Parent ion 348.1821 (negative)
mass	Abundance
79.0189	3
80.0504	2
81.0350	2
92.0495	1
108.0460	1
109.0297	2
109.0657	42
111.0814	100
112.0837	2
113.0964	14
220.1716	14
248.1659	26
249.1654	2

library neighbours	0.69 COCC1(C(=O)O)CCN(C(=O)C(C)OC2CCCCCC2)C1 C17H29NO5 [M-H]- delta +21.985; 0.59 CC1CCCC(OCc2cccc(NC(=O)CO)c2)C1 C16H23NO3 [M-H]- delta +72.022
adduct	[M-H]-
formula	C19H27NO5
precursor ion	C19H26NO5-
fragments	248.1659 C15H22NO2-, 111.0814 C7H11O-, 109.0657 C7H9O-
groups	carboxylic acid; amide; piperidine; furan
smiles	Cc1cc(C(=O)N2CCC(OC3CCC(C)CC3)CC2)oc1C(=O)O
instrument	Bruker timsTOF Pro 2
collision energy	60 eV
ccs	201.1
